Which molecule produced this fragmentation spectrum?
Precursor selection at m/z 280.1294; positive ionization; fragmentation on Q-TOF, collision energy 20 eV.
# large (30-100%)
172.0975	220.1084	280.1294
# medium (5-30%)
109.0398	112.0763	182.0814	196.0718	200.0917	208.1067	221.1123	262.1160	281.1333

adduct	[M+H]+
fragments	220.1084 C11H14N3O2+, 208.1067 C10H14N3O2+, 196.0718 C8H10N3O3+, 182.0814 C9H12NO3+, 172.0975 C8H14NO3+
neutral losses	C2H4O2 (acetic acid) to 220.1084
formula	C13H17N3O4
groups	carboxylic acid, amide
smiles	O=C(c1ccnnc1)N(CCC(=O)O)CC1CCCO1
